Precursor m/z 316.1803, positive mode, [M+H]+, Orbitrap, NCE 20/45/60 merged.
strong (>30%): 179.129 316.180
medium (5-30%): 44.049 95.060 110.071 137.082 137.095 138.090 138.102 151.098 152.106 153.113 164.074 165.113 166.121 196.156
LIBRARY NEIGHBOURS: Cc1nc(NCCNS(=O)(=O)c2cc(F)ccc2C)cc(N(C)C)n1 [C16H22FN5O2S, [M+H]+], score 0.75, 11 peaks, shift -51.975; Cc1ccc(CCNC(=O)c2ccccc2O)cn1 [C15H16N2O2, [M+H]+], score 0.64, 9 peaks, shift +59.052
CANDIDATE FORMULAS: C11H19F2N9 (-0.4 ppm), C13H25N5O2S (+0.4 ppm), C10H26FN5O3S (-3.2 ppm); 10 CHNOPSFCl formulas within 5 ppm
FORMULA: C13H25N5O2S
PRECURSOR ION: C13H26N5O2S+
SMILES: CCCCS(=O)(=O)NCCNc1cc(NCC)nc(C)n1
